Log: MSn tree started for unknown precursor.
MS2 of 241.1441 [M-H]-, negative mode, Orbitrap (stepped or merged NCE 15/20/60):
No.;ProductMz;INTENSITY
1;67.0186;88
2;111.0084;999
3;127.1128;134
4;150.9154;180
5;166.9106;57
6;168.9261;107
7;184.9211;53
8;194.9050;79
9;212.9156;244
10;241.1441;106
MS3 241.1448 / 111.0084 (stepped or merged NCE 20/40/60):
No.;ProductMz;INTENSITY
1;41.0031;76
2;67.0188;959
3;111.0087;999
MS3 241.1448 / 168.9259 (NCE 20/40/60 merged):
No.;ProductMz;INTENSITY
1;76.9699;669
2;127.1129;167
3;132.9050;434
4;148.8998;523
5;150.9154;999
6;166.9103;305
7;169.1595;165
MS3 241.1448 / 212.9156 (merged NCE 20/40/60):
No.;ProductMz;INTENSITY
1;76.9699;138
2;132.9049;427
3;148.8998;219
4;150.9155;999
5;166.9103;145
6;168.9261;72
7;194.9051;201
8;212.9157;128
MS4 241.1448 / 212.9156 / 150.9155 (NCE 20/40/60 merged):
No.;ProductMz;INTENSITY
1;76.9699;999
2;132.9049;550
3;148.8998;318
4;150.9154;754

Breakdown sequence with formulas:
C13H21O4-, minus C8H18O gives C5H3O3-
Q: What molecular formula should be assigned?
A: C13H22O4
Q: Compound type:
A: Fatty Acyls / Fatty acid esters
Q: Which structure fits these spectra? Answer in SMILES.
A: CCCCCCCCOC(=O)CC(=C)C(=O)O
Q: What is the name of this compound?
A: 4-Octyl Itaconate
